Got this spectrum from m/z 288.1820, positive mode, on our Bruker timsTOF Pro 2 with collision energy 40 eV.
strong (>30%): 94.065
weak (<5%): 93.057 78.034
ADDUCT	[M+H]+
FORMULA	C15H21N5O
FRAGMENTS	94.065 C6H8N+
SMILES	Cn1ccc(CNC2CCCN(c3ncc[nH]c3=O)C2)c1
